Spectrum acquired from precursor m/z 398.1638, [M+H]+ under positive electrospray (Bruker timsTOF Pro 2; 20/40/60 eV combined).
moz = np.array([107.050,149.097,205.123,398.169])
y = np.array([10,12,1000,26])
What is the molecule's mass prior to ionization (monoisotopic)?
397.1559
Neutral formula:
C19H27NO6S
Groups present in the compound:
ester; amide; sulfone; phenol; benzene ring
Annotated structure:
O(CC(=O)NC1CCS(=O)(=O)C1)C(=O)c1cc(C(C)C)cc(C(C)C)c1O
